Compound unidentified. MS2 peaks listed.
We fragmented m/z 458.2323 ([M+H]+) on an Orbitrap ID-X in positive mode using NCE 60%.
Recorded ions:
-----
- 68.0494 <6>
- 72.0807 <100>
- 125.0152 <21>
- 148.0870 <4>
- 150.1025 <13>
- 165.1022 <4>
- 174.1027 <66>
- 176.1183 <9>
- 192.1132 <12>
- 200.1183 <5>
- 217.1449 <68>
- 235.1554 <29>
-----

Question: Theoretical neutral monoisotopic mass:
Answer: 457.2245
Question: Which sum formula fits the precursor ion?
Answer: C24H33ClN5O2+
Question: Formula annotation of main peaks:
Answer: 235.1554 C12H19N4O+, 217.1449 C12H17N4+, 174.1027 C10H12N3+, 125.0152 C7H6Cl+, 72.0807 C4H10N+
Question: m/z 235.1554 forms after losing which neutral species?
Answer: C12H14ClNO
Question: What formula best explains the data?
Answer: C24H32ClN5O2
Question: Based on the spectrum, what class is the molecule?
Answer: Organoheterocyclic compounds > Diazinanes > Piperazines
Question: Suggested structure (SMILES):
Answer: CC(C)NCC(C(=O)N1CCN(c2ncnc3c2C(C)CC3O)CC1)c1ccc(Cl)cc1
Question: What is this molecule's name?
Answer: Ipatasertib
